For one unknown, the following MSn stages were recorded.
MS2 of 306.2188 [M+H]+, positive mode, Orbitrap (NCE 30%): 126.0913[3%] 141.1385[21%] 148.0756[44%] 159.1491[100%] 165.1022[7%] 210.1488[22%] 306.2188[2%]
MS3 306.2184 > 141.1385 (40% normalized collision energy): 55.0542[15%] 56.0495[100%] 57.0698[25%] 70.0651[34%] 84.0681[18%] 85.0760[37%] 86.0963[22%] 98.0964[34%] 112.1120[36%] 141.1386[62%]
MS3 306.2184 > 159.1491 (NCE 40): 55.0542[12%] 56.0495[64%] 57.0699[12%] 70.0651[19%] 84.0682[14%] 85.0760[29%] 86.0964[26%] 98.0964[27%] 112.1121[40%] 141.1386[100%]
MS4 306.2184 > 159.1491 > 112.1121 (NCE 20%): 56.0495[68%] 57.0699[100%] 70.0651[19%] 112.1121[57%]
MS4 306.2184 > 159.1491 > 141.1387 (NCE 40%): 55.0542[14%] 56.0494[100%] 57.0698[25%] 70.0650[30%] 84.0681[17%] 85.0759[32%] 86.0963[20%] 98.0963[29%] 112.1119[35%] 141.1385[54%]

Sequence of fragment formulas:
C17H28N3O2+ -(C9H11NO2)-> C8H17N2+
C17H28N3O2+ -(C9H9NO)-> C8H19N2O+ -(CH5NO)-> C7H14N+
C17H28N3O2+ -(C9H9NO)-> C8H19N2O+ -(H2O)-> C8H17N2+
Formula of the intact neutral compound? C17H27N3O2. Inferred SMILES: CC(C)(O)CN1CCN(C(=O)c2cc3c([nH]2)CCCC3)CC1.
